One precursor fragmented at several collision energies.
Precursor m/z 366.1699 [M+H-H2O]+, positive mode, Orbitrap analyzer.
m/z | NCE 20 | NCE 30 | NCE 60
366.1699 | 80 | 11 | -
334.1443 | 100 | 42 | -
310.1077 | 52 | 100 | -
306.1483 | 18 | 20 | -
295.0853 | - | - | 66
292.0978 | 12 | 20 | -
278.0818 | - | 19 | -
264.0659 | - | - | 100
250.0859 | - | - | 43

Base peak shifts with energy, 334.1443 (C21H20NO3+) first, then 264.0659 (C16H10NO3+) at the top of the ramp.
{"formula": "C22H25NO5", "name": "peniprequinolone", "smiles": "COc1ccc(C2(O)c3c(ccc(CC=C(C)C)c3O)NC(=O)C2OC)cc1", "reported_from": "Penicillium simplicissimum, Penicillium janczewskii, Penicillium aurantiogriseum, Geosmithia namyslowskii"}
